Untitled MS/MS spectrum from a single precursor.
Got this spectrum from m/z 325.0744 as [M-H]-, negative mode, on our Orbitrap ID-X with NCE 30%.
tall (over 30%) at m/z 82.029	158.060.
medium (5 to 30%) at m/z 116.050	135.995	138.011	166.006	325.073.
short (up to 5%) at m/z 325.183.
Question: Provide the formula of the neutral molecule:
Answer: C18H15ClN2O2
Question: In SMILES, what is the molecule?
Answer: Cc1onc(-c2ccccc2)c1C(=O)NCc1ccc(Cl)cc1
